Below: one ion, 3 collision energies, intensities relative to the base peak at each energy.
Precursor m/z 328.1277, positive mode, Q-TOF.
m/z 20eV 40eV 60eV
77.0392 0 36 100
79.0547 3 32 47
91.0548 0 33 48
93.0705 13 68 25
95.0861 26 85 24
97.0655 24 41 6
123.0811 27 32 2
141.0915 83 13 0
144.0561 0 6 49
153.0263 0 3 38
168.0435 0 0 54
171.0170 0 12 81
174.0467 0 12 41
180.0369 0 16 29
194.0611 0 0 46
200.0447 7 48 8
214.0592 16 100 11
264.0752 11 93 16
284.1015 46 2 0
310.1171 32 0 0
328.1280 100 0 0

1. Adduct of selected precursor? [M+H]+
2. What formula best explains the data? C15H16F3N3O2
3. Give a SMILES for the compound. N#Cc1ccc(C(F)(F)F)nc1NC1CCOC2(CCOC2)C1
4. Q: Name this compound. 2-({2,6-dioxaspiro[4.5]decan-9-yl}amino)-6-(trifluoromethyl)pyridine-3-carbonitrile
